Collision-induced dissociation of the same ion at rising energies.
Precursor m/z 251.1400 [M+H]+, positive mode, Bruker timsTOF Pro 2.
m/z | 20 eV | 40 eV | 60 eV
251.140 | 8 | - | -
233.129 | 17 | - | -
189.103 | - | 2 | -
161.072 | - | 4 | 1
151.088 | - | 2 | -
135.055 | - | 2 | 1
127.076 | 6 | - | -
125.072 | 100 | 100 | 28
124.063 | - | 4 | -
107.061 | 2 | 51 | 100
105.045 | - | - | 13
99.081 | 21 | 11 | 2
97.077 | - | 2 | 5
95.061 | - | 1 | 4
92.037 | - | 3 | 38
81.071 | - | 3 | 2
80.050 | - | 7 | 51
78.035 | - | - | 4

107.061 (C6H7N2+) becomes the base peak at high energy, while 125.072 (C6H9N2O+) holds that role at low energy.
{"fragments": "233.129 C13H17N2O2+, 125.072 C6H9N2O+, 107.061 C6H7N2+, 105.045 C6H5N2+, 99.081 C6H11O+, 92.037 C5H4N2+, 80.050 C5H6N+", "formula": "C13H18N2O3", "smiles": "Cc1ccc(NC(=O)C2CCCOC2C)c(O)n1", "name": "N-(2-hydroxy-6-methylpyridin-3-yl)-2-methyloxane-3-carboxamide"}
